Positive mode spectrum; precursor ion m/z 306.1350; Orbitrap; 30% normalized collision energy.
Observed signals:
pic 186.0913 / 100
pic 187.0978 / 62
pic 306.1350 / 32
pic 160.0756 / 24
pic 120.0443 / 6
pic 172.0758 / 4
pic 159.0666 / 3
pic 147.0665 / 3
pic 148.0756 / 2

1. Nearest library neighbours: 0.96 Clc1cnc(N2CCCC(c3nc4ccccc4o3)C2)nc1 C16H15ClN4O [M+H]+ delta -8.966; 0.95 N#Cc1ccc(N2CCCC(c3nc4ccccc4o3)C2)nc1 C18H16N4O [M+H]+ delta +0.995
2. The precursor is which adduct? [M+H]+
3. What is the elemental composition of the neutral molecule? C17H15N5O
4. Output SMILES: c1(N2CCCC(c3nc4ccccc4o3)C2)nccnc1C#N
5. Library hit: 3-[3-(1,3-Benzoxazol-2-yl)piperidin-1-yl]pyrazine-2-carbonitrile
